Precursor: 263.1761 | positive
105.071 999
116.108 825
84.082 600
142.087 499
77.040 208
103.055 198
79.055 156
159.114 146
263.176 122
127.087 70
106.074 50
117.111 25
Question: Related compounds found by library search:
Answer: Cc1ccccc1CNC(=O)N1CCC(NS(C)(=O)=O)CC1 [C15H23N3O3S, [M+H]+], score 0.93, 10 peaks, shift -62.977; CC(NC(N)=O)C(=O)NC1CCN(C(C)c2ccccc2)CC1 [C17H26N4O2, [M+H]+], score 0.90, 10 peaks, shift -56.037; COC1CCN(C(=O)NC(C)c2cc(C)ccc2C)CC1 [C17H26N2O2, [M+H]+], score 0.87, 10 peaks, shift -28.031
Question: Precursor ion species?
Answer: [M+H]+
Question: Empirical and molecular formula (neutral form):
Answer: C15H22N2O2
Question: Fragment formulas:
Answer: 142.087 C7H12NO2+; 116.108 C6H14NO+; 105.071 C8H9+; 84.082 C5H10N+; 77.040 C6H5+
Question: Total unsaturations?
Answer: 6
Question: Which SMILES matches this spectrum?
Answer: COC1CCN(C(=O)NC(C)c2ccccc2)CC1
Question: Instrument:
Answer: Bruker timsTOF Pro 2
Question: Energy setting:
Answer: 20/40/60 eV combined
Question: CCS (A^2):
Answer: 163.2
